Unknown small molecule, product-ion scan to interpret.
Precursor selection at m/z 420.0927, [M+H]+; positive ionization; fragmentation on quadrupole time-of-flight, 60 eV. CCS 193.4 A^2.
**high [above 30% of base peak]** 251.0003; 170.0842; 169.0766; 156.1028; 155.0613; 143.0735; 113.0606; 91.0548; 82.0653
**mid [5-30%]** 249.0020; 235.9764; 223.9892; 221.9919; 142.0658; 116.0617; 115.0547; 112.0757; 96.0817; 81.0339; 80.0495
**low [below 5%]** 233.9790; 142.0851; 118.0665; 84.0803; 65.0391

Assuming [M+H]+, what neutral mass results? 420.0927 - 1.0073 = 419.0854 Da.
Elemental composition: C19H22BrN3O3, +2.3 ppm, RDBE 10.
Here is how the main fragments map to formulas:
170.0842 C11H10N2+, loss of C8H13BrNO3
169.0766 C11H9N2+, loss of C8H14BrNO3
156.1028 C8H14NO2+, loss of C11H9BrN2O
155.0613 C10H7N2+, loss of C9H16BrNO3
113.0606 C6H9O2+, loss of C13H14BrN3O
91.0548 C7H7+, loss of C12H16BrN3O3
82.0653 C5H8N+, loss of C14H15BrN2O3
Candidate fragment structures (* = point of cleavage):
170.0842 *Cn1cc(*)c(-c2ccc(C)cc2)n1
169.0766 *Cn1cc(*)c(-c2ccc(C)cc2)n1
156.1028 *CC(=O)N1CCC(C(*)=O)CC1
155.0613 *c1cn(*)nc1-c1ccc(C)cc1
Taken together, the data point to COC(=O)C1CCN(C(=O)Cn2cc(Br)c(-c3ccc(C)cc3)n2)CC1 (C19H22BrN3O3).
